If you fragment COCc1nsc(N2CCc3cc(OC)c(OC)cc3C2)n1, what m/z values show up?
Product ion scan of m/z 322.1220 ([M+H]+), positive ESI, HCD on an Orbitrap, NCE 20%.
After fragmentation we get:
| Peak m/z | INTENSITY [%] | Ion |
| :-: | :-: | :-: |
| 171.055 | 3 |  |
| 191.094 | 48 | C11H13NO2+ |
| 192.102 | 37 | C11H14NO2+ |
| 250.077 | 41 |  |
| 262.101 | 6 | C13H16N3OS+ |
| 290.096 | 17 | C14H16N3O2S+ |
| 308.107 | 8 | C14H18N3O3S+ |
| 322.122 | 100 | C15H20N3O3S+ |
